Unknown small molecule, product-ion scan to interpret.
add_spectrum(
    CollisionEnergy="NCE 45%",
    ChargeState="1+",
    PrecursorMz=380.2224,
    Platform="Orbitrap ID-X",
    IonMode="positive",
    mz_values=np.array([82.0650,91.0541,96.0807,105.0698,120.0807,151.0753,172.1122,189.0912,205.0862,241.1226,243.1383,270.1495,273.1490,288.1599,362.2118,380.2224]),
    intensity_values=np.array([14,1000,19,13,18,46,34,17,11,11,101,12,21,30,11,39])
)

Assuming [M+H]+, what neutral mass results? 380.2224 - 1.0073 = 379.2151 Da.
Formula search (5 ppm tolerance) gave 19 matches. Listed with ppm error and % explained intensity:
C15H31FN5O3P +0.7 ppm, 96%
C17H29N7OS -0.8 ppm, 95%
C24H29NO3 +1.0 ppm, 100%
C21H30FNO4 -2.0 ppm, 98%
Assigned: C24H29NO3; ppm error +1.0; rings + double bonds 11.
Working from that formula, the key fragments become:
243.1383 C16H19O2+, loss of C8H11NO
172.1122 C12H14N+, loss of C12H16O3
151.0753 C9H11O2+, loss of C15H19NO
91.0541 C7H7+, loss of C17H23NO3; benzyl/tropylium
Substructure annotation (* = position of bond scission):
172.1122 *C1CCN(Cc2ccccc2)CC1
151.0753 *Cc1cc(OC)c(OC)cc1*
91.0541 *Cc1ccccc1
Top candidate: donepezil, C24H29NO3, SMILES COc1cc2c(cc1OC)C(=O)C(CC1CCN(Cc3ccccc3)CC1)C2
Similar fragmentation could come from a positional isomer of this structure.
